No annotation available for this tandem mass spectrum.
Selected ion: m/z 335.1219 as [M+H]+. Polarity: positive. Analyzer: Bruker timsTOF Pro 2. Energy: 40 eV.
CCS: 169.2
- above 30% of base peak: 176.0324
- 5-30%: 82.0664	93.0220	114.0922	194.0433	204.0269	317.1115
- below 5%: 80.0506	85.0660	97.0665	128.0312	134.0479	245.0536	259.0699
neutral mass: 334.1140
formula: C14H17F3N2O4
smiles: COC1CC(CO)N(C(=O)c2cccc(OCC(F)(F)F)n2)C1
name: [(2S,4S)-4-methoxy-1-[6-(2,2,2-trifluoroethoxy)pyridine-2-carbonyl]pyrrolidin-2-yl]methanol
